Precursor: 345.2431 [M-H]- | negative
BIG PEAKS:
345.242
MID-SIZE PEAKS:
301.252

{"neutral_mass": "346.2508", "formula": "C22H34O3", "fragments": "301.252 C21H33O-", "np_class": "Polyketides / Aromatic polyketides", "name": "Ginkgolic acid", "smiles": "CCCCCCC=CCCCCCCCc1cccc(O)c1C(=O)O", "instrument": "Orbitrap ID-X", "collision_energy": "NCE 20%"}
